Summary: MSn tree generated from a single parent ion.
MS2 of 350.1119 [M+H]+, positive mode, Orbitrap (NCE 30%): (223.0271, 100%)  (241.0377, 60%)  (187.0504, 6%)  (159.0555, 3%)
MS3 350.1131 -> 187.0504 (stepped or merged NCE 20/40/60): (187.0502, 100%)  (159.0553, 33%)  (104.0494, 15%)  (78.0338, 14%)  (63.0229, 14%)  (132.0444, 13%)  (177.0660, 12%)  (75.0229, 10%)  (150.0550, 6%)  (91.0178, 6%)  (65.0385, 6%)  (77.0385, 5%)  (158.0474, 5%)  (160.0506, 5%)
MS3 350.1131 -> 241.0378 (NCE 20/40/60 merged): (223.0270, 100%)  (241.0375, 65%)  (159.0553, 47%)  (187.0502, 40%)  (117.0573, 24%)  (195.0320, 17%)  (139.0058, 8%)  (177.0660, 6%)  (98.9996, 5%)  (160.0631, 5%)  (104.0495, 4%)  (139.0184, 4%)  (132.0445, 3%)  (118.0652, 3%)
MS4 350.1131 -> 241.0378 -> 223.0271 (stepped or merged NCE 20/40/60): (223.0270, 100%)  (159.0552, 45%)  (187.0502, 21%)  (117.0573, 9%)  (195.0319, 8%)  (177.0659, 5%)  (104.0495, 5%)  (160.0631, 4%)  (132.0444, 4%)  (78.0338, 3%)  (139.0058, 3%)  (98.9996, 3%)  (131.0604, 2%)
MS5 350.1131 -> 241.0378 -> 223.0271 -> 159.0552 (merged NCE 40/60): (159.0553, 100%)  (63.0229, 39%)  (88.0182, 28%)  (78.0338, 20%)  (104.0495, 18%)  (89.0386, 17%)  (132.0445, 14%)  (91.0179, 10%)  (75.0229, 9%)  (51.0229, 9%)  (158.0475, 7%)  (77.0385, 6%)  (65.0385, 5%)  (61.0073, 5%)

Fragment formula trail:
C14H17ClN7O2+ -(C4H10ClN5)-> C10H7N2O2+
Formula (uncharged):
C14H16ClN7O2
Inferred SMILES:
CN(C)c1n[nH]c(NC(=O)c2ccc(Cl)c(N3CCNC3=O)c2)n1
